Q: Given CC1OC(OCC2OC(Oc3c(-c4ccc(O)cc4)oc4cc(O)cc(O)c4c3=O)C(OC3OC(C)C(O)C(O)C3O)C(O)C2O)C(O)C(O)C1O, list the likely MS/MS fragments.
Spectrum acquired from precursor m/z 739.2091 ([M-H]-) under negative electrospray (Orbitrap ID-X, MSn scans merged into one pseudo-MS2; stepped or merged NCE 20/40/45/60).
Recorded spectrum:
Tall (30-100%) | 255.0297 227.0349 284.0322
Medium (5-30%) | 185.0243 211.0400 183.0450 129.0346 285.0402
